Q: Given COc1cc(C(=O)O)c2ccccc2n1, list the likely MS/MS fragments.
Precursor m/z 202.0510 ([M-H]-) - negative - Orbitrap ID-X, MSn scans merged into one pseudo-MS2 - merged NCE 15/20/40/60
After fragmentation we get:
| m/z | rel. int. | ion |
|---|---|---|
| 41.9983 | 13 |  |
| 116.0504 | 19 | C8H6N- |
| 143.0371 | 2 | C9H5NO- |
| 144.0450 | 100 | C9H6NO- |
| 202.0503 | 3 | C11H8NO3- |
